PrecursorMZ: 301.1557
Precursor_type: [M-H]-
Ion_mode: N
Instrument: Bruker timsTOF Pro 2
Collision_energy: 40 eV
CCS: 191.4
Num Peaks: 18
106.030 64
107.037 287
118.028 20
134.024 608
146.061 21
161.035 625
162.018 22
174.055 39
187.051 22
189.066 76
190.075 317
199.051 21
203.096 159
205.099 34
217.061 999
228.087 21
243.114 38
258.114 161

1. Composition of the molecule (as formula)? C17H22N2O3
2. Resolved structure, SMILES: COc1ccc(NC(=O)C2CCCC2)c(C(=O)NC2CC2)c1
3. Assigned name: 2-cyclopentaneamido-N-cyclopropyl-5-methoxybenzamide
